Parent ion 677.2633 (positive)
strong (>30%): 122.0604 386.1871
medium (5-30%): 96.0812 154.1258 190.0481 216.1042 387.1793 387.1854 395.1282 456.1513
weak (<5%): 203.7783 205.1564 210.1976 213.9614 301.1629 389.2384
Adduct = [2M+H]+
Formula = C19H18N2O4
Rdbe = 12
Groups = carboxylic acid; amide; benzene ring
Smiles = Cc1cc(C(=O)Nc2ccc(OCC(=O)O)c3ccccc23)c(C)[nH]1
Instrument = Bruker timsTOF Pro 2
Collision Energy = 60 eV
Ccs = 252.8
